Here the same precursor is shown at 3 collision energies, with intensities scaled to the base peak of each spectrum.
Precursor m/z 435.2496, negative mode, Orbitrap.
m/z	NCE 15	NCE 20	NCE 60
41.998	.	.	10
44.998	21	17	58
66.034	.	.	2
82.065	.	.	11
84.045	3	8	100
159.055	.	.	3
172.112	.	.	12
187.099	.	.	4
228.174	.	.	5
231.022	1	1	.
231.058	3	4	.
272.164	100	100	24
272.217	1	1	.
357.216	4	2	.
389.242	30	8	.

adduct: [M+HCOO]-
fragments: 44.998 CHO2-
formula: C22H34N2O4
smiles: COC(=O)CCCNC(=O)C(CC(C)C)NC(=O)c1ccc(C(C)(C)C)cc1
